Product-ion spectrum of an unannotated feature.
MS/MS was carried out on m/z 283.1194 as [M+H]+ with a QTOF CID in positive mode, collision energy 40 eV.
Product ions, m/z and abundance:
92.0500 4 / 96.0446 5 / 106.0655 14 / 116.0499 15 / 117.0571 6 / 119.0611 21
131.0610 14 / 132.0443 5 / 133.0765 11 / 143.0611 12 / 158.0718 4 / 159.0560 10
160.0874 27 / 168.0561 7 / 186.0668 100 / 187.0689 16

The [M+H]+ assignment implies a neutral mass of 283.1194 - 1.0073 = 282.1121 Da.
Filtering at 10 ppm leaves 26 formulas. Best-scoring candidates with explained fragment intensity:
C7H16ClFN8O +0.6 ppm, 73%
C15H14N4O2 +1.6 ppm, 90%
C10H15ClN8 +4.6 ppm, 85%
C8H11FN10O +7.1 ppm, 90%
Result: C15H14N4O2 (+1.6 ppm, RDBE 11). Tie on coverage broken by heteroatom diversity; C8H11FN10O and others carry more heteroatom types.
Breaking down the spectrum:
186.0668 C10H8N3O+, loss of C5H7NO
168.0561 C10H6N3+, loss of C5H9NO2
160.0874 C9H10N3+, loss of C6H5NO2
143.0611 C9H7N2+, loss of C6H8N2O2
96.0446 C5H6NO+, loss of C10H9N3O
Record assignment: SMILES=Cc1cc(CC(=O)Nc2ccnn2-c2ccccc2)no1; formula=C15H14N4O2
